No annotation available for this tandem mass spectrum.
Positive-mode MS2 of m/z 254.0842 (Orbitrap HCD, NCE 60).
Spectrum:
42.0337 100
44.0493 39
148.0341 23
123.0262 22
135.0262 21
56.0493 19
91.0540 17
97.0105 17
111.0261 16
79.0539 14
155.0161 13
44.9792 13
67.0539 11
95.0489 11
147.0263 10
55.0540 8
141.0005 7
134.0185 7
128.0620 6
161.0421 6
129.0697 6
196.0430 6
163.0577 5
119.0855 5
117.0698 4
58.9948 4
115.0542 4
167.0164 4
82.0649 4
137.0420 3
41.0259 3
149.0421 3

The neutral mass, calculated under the [M+H]+ assumption, is 254.0842 - 1.0073 = 253.0769 Da.
For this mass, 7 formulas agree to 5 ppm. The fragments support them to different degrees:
C12H15NO3S -1.3 ppm, 100%
C7H16ClN5OS +2.0 ppm, 67%
C10H9F2N5O -2.3 ppm, 63%
C6H16N5O2PS +2.7 ppm, 96%
The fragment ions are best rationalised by C12H15NO3S (delta -1.3 ppm, RDBE 6).
Going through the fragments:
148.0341 C9H8S+, loss of C3H8NO3
135.0262 C8H7S+, loss of C4H9NO3
123.0262 C7H7S+, loss of C5H9NO3
111.0261 C6H7S+, loss of C6H9NO3
97.0105 C5H5S+, loss of C7H11NO3
91.0540 C7H7+, loss of C5H9NO3S
56.0493 C3H6N+, loss of C9H10O3S
44.0493 C2H6N+, loss of C10H10O3S
42.0337 C2H4N+, loss of C10H12O3S
Taken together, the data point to O=C(O)c1cc2c(s1)C1(CCNCC1)OCC2 (C12H15NO3S).
